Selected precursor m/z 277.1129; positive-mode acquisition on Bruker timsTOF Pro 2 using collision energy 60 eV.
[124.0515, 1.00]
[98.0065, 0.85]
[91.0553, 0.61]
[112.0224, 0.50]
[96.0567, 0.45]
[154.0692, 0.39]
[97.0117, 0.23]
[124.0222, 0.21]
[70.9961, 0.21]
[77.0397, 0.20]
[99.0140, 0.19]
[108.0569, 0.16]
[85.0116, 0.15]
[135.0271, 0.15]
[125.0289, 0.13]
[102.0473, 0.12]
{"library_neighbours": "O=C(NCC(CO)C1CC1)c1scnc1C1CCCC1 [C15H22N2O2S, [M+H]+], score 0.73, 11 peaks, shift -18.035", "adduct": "[M+H]+", "formula": "C13H16N4OS", "fragments": "154.0692 C8H12NS+; 124.0515 C5H6N3O+; 112.0224 C5H6NS+; 98.0065 C4H4NS+; 96.0567 C4H6N3+", "smiles": "Cn1ccc(NC(=O)c2scnc2C2CCCC2)n1"}
